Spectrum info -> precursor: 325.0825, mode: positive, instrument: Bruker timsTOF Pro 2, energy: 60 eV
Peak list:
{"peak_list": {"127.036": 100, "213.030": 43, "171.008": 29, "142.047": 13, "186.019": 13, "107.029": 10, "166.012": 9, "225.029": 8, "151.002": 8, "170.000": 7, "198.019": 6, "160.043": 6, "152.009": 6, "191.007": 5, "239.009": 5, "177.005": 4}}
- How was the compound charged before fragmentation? [M+H]+
- Elemental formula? C15H14F2N2O2S
- What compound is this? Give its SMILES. CC1CC(C(=O)Nc2nc(-c3cc(F)ccc3F)cs2)CO1
